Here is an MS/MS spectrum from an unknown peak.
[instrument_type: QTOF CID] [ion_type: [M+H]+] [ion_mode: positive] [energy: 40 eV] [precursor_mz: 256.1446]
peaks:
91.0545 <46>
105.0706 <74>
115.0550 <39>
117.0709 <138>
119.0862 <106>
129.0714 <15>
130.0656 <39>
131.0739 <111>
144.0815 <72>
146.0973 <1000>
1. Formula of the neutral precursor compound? C15H17N3O
2. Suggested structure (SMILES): c1ccc2c(c1)CCN(Cc1nnc(C3CC3)o1)C2
